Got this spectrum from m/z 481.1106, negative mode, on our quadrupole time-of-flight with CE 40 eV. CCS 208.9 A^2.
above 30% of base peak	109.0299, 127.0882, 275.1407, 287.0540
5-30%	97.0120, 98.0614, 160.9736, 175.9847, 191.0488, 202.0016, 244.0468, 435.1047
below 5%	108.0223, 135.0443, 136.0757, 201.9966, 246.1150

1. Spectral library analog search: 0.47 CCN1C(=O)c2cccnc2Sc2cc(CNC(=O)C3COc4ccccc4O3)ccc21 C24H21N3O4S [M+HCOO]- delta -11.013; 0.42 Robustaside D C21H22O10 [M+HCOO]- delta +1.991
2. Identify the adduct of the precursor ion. [M+HCOO]-
3. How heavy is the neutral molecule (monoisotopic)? 436.1127
4. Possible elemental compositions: C20H24N2O5S2 (-0.6 ppm), C15H27F2O8PS (-1.9 ppm), C14H21ClN6O8 (+3.3 ppm), C24H22ClN2O2P (+3.8 ppm); 282 CHNOPSFCl formulas within 10 ppm
5. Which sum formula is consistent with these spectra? C20H24N2O5S2
6. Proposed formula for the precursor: C21H25N2O7S2-
7. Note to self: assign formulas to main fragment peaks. 435.1047 C20H23N2O5S2-, 275.1407 C15H19N2O3-, 191.0488 C6H11N2O3S-, 127.0882 C6H11N2O-, 109.0299 C6H5O2-
8. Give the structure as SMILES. Cc1ccc(S(=O)(=O)N2CCCC(C(=O)NCC3COc4ccccc4O3)C2)s1
